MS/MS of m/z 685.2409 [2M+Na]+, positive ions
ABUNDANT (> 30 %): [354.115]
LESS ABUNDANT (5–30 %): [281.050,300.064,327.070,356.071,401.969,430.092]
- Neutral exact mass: 331.1254
- Which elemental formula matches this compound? C15H22FNO4S
- What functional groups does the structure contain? methoxy, sulfonamide, benzene ring, aryl fluoride
- Structure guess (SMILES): Fc1ccc(S(=O)(=O)N2CCCCC(COC)C2)cc1OC
- Instrument: Bruker timsTOF Pro 2
- CE: 40 eV
- CCS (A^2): 241.6
